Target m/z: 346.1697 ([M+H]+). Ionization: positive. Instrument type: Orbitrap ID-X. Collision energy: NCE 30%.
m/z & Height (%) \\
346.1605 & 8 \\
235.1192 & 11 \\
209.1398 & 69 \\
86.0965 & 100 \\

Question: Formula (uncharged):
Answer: C17H23N5OS
Question: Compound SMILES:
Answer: CCC(Oc1ccccc1)c1nn2c(CN(CC)CC)nnc2s1
